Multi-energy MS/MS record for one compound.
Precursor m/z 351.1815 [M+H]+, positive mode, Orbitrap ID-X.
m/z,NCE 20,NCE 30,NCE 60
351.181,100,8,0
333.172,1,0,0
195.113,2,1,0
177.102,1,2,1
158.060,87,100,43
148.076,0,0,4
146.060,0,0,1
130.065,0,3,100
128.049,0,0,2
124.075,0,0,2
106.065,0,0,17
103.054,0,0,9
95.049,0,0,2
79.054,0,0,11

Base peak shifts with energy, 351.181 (C20H23N4O2+) first, then 130.065 (C9H8N+) at the top of the ramp.
Fragments: 158.060 C10H8NO+, 130.065 C9H8N+
Formula: C20H22N4O2
Smiles: c1(C(=O)NCc2cccc(N3CCOCC3)n2)ccc2cc(C)cn2c1
